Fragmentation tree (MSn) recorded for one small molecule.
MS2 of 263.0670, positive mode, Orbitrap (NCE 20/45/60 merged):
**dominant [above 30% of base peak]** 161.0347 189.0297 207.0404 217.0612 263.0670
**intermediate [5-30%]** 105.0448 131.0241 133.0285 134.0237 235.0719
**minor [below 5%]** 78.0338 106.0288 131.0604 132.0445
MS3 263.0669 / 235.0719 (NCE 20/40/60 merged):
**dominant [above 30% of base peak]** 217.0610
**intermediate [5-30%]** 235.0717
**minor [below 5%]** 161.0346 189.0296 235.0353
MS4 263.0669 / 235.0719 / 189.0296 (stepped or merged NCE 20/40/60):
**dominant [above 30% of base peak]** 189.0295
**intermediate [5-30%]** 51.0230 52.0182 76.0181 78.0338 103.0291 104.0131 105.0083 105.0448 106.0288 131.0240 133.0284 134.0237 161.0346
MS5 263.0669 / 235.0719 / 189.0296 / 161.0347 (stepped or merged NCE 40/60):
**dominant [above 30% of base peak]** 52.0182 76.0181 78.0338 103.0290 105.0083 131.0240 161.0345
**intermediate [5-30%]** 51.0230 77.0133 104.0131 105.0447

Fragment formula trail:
C12H11N2O5+, minus CO gives C11H11N2O4+, minus C2H6O gives C9H5N2O3+, minus CO gives C8H5N2O2+
{"adduct": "[M+H]+", "formula": "C12H10N2O5", "class": "Organoheterocyclic compounds > Diazanaphthalenes > Benzodiazines", "smiles": "CCn1nc(C(=O)O)c(=O)c2cc3c(cc21)OCO3", "name": "cinoxacin"}
